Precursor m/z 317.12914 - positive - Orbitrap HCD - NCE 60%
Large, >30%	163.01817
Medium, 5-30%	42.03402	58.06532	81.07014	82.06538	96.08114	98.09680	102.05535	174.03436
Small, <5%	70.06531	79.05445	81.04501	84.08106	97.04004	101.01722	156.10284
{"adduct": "[M+H]+", "formula": "C12H20N4O4S", "smiles": "COC(=O)N1CCC(CNS(=O)(=O)c2cn(C)cn2)CC1"}
